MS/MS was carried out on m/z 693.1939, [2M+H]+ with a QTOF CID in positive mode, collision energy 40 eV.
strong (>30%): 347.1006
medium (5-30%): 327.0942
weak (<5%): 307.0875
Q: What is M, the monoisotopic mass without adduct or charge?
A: 346.0929
Q: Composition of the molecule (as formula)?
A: C18H13F3N2O2
Q: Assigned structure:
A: O=C(NCc1cccc(C(F)(F)F)c1)c1cc(=O)[nH]c2ccccc12
